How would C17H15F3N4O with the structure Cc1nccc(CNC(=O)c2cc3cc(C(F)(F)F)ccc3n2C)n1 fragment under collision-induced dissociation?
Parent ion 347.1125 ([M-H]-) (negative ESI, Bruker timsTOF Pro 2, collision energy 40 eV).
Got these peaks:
93.0459 <3> C5H5N2-
148.0514 <16> C7H6N3O-
178.0473 <32> C10H6F2N-
196.0384 <71> C10H5F3N-
198.0540 <100> C10H7F3N-
199.0628 <2>
